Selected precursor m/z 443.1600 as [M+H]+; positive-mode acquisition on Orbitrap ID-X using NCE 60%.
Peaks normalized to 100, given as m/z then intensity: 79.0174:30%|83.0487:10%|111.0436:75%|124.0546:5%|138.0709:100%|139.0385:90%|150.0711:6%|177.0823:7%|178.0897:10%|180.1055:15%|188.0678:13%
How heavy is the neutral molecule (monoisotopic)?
442.1540
Composition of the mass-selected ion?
C23H24FN2O6+
Which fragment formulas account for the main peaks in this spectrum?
180.1055 C10H13FN2+; 178.0897 C10H11FN2+; 177.0823 C10H10FN2+; 139.0385 C7H7O3+; 138.0709 C8H9FN+; 111.0436 C6H7O2+; 83.0487 C5H7O+; 79.0174 C5H3O+
Annotate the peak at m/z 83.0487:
C5H7O+
Mass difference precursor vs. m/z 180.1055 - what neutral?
C13H11O6
Best-fit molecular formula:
C23H23FN2O6
How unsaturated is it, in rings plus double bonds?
13
Moieties:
ester, methoxy, tertiary amine, aniline nitrogen, benzene ring, piperazine, furan
Canonical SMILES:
COC(=O)c1ccc(COc2coc(CN3CCN(c4ccccc4F)CC3)cc2=O)o1
